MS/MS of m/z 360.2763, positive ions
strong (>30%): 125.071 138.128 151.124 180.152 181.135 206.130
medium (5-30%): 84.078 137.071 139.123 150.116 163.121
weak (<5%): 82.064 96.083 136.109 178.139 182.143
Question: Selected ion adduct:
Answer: [M+H]+
Question: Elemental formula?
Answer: C20H33N5O
Question: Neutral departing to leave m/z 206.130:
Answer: C9H18N2
Question: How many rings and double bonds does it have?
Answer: 7
Question: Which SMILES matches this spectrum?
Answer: C=C(C)CN1CCC(NC(=O)N2CCc3c(nc(C(C)C)n3C)C2)CC1
Question: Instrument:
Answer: Bruker timsTOF Pro 2
Question: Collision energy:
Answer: 40 eV
Question: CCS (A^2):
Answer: 288.5
